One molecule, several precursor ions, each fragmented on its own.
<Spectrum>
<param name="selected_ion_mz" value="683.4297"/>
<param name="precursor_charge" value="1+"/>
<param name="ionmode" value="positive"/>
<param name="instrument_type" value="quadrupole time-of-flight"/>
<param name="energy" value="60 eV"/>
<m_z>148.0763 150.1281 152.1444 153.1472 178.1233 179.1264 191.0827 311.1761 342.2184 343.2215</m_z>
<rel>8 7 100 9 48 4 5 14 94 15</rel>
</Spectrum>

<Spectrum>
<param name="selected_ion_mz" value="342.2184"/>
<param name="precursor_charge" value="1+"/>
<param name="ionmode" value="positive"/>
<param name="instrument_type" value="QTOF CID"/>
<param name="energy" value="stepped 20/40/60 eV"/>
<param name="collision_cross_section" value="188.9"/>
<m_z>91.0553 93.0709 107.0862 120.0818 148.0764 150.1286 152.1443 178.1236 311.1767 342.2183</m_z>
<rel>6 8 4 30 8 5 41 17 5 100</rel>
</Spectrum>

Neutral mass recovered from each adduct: 341.2112 from 683.4297 as [2M+H]+; 341.2111 from 342.2184 as [M+H]+.
formula	C20H27N3O2
fragments	from the [2M+H]+ precursor, 342.2184 C20H28N3O2+, 311.1761 C19H23N2O2+, 178.1233 C11H16NO+, 152.1444 C10H18N+, 148.0763 C9H10NO+
smiles	CNC(=O)c1ccc(CNC(=O)N2CCCC3(CC=CCC3)C2)cc1
